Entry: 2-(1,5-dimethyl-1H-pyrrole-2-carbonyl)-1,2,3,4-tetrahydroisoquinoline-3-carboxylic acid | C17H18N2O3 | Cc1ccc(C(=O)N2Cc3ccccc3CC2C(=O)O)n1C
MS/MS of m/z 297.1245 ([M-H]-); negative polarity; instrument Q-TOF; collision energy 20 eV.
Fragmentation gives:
Peak m/z | 297.125 | 253.135 | 235.126 | 158.061 | 137.073 | 130.067 | 94.067
Rel. Int. | 63 | 100 | 2 | 17 | 3 | 16 | 7
label | C17H17N2O3- | C16H17N2O- | C16H15N2- | C10H8NO- | C7H9N2O- | C9H8N- | C6H8N-
Ion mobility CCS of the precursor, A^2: 174.3
